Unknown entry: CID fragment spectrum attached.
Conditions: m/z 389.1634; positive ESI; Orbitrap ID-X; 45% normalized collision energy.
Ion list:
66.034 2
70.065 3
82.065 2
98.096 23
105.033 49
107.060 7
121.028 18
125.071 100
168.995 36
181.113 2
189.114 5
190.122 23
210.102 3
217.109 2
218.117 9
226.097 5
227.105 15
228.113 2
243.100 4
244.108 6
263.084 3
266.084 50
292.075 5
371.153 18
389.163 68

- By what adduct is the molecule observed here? [M+H]+
- Which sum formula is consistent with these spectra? C19H24N4O3S
- Give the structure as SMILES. c1ccc(S(=O)(=O)N2CCCCCC2)cc1C(=O)Nc1nc(C)cc(C)n1
